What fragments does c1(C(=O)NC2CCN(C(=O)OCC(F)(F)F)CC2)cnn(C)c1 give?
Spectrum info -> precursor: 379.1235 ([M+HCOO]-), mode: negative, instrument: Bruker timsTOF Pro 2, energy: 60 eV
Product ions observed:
intense (over 30%): 99.0065, 81.0459, 79.0000, 68.9966 | moderate (5 to 30%): 125.0742, 81.0502 | faint (up to 5%): 125.0707
Ion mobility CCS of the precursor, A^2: 187.2
